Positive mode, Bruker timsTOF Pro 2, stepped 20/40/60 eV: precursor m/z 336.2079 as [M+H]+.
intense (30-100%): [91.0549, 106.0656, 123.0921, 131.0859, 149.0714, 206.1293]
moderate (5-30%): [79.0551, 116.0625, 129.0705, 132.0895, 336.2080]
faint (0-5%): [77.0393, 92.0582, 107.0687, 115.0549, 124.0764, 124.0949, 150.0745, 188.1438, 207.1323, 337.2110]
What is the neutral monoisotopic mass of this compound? 335.1998. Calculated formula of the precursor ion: C21H26N3O+. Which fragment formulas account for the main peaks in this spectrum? 131.0859 C10H11+; 123.0921 C7H11N2+; 106.0656 C7H8N+. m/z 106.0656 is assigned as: C7H8N+. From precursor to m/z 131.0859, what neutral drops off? C11H15N3O. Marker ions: 91.0549 = benzyl/tropylium, 77.0393 = phenyl. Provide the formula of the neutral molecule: C21H25N3O. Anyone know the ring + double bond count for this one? 11. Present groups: urea; benzene ring; pyridine. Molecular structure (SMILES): c1cccc2c1CCCC2N(C(=O)NCc1cccc(C)n1)C1CC1.
